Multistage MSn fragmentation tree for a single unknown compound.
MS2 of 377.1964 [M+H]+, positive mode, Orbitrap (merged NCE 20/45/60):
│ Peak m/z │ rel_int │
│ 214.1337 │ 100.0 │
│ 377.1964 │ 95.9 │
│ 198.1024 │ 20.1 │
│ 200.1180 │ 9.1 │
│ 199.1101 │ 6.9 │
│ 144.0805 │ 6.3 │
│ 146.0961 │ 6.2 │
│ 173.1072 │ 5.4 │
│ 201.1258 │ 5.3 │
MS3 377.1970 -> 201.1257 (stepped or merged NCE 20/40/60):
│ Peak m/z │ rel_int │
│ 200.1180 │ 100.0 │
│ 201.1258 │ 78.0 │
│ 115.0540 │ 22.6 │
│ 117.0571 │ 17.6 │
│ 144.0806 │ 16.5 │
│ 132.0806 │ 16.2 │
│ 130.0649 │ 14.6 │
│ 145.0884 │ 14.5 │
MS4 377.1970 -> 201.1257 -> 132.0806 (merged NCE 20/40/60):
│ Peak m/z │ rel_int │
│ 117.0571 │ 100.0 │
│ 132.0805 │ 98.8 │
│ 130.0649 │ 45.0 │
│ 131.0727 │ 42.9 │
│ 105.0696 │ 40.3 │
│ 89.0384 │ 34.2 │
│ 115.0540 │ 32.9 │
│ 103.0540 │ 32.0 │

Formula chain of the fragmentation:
C22H25N4O2+ -(C10H10NO2)-> C12H15N3+ -(C3H5N2)-> C9H10N+
Formula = C22H24N4O2
Smiles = c1(-c2cn(CC(=O)Nc3cccc(C(C)=O)c3)nc2N(C)C)ccc(C)cc1
